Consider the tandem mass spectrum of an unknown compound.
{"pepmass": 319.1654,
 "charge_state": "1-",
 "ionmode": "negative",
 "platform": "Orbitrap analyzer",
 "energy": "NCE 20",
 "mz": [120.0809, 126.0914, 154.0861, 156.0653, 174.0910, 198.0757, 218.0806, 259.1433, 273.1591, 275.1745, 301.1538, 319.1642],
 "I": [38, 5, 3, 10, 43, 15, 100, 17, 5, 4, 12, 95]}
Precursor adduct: [M-H]-. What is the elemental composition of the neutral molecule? C17H24N2O4. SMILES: CCc1ccccc1NC(=O)CC(NCC1CCCO1)C(=O)O. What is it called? 4-(2-ethylanilino)-4-oxo-2-(oxolan-2-ylmethylamino)butanoic acid.
